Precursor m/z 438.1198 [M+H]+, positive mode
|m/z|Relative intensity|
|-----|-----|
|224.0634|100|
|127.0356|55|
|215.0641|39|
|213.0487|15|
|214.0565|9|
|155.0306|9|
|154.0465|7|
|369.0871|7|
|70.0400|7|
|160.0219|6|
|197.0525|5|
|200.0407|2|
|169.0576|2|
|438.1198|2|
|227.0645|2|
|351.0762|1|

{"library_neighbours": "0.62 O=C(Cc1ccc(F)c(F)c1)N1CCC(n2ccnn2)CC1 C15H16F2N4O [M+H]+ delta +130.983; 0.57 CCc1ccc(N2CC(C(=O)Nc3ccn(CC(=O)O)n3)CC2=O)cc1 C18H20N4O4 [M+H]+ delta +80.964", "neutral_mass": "437.1122", "candidate_formulas": "C16H17ClFN9O3 (-0.4 ppm), C17H29ClN3O2PS2 (-0.5 ppm), C22H17F2N5OS (+0.8 ppm), C17H12F5N9 (-2.4 ppm); 123 CHNOPSFCl formulas within 5 ppm", "formula": "C22H17F2N5OS", "fragments": "224.0634 C10H8F2N3O+; 215.0641 C12H11N2S+; 127.0356 C7H5F2+", "class": "Phenylpropanes", "smiles": "CC(c1nc(-c2ccc(C#N)cc2)cs1)C(O)(Cn1cncn1)c1cc(F)ccc1F", "name": "Isavuconazole", "instrument": "Orbitrap ID-X", "collision_energy": "NCE 20/30/60 merged"}
